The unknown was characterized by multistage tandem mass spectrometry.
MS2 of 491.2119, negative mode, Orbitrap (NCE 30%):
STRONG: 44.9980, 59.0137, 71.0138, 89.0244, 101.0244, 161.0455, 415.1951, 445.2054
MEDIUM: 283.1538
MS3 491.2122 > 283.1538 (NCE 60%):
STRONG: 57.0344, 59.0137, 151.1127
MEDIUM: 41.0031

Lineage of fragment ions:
C22H35O12- -(C7H12O7)-> C15H23O5-
Adduct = [M+HCOO]-
Formula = C21H34O10
Class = Organooxygen compounds / Carbohydrates and carbohydrate conjugates
Smiles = CC(=O)C1CC(C(C)(C)OC2OC(CO)C(O)C(O)C2O)CCC2(CO)OC(=O)CC12
Main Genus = Atractylodes
